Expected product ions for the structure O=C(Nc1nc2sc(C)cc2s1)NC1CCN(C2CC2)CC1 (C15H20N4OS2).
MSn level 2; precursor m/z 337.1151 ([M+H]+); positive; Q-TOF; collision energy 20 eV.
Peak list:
# abundant
337.1150 [C15H21N4OS2+]	167.1186 [C9H15N2O+]
# less abundant
196.9844 [C7H5N2OS2+]	171.0052 [C6H7N2S2+]	141.1394 [C8H17N2+]	124.1127 [C8H14N+]
# low abundance
173.0013
